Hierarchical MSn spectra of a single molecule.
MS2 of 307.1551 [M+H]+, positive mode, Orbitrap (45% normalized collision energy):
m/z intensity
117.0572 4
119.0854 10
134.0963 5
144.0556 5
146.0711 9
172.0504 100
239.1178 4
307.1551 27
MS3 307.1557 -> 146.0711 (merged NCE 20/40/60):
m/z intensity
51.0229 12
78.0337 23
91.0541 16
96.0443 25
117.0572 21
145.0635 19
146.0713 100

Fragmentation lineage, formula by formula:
C18H19N4O+ -(C10H11NO)-> C8H8N3+
{"formula": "C18H18N4O", "smiles": "Cc1cc(C)c(NC(=O)c2ccc(-n3cccn3)nc2)c(C)c1", "name": "N-mesityl-6-(1H-pyrazol-1-yl)nicotinamide"}
